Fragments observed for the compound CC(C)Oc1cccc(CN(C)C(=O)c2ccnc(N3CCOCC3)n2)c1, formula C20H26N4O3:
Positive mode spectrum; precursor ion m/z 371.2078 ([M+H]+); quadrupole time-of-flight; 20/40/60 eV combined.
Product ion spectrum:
77.039 16 C6H5+
79.055 7 C6H7+
107.050 100 C7H7O+
149.096 55 C10H13O+
221.103 6 C10H13N4O2+
329.161 4 C17H21N4O3+
371.209 53 C20H27N4O3+
Ion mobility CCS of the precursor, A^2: 190.7
